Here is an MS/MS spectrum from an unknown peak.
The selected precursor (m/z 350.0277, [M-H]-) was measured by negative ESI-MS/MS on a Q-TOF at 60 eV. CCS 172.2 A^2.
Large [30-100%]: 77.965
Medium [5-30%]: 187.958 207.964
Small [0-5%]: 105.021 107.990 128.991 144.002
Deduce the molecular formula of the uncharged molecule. C13H15ClFNO5S. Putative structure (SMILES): O=C(O)C1(CNS(=O)(=O)c2cccc(Cl)c2F)CCOCC1.
